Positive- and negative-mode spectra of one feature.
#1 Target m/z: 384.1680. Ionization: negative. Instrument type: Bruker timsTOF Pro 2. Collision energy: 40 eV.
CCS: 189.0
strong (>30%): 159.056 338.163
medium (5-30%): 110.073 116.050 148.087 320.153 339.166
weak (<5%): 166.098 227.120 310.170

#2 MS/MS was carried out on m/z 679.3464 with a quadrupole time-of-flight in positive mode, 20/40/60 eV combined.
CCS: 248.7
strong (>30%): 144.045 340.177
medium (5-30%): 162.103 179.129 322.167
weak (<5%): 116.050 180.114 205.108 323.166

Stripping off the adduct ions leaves 339.1698 from 384.1680 as [M+HCOO]-; 339.1696 from 679.3464 as [2M+H]+.
So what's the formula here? C18H21N5O2. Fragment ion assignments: from the [M+HCOO]- precursor, 338.163 C18H20N5O2-; 320.153 C18H18N5O-; 159.056 C9H7N2O-; 148.087 C8H10N3-; 110.073 C5H8N3-. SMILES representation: Cn1cnnc1C1CC(O)C(CNC(=O)c2cc3ccccn3c2)C1.
